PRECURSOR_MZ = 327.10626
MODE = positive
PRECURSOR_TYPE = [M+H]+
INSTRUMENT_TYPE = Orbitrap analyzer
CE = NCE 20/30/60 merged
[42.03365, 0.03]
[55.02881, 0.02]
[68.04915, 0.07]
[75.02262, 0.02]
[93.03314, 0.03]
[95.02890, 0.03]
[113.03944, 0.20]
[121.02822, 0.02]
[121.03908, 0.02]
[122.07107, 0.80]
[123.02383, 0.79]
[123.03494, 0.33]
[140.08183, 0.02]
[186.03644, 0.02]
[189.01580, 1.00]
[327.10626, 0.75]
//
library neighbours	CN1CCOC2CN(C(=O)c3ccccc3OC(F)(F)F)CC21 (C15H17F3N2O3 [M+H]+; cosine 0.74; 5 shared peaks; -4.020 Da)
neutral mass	326.0991
candidate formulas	C14H13F3N4O2 (-0.2 ppm), C14H21F3OS2 (+1.2 ppm), C16H17ClF2N2O (-2.3 ppm), C9H14ClF3N8 (+2.4 ppm); 34 CHNOPSFCl formulas within 5 ppm
formula	C14H13F3N4O2
precursor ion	C14H14F3N4O2+
fragments	189.01580 C8H4F3O2+, 123.02383 C7H4FO+, 122.07107 C6H8N3+
groups	amide; benzene ring; trifluoromethyl
smiles	O=C(NC1CCCn2ncnc21)c1ccccc1OC(F)(F)F
